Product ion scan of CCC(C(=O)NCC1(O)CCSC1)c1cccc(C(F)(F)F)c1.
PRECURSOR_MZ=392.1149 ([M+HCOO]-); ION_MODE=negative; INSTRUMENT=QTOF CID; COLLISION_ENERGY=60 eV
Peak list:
125.040 2 C10H5-
145.027 19 C7H4F3-
147.062 11 C10H8F-
167.068 7 C10H9F2-
171.043 100 C9H6F3-
185.058 25 C10H8F3-
187.074 54 C10H10F3-
CCS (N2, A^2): 187.4
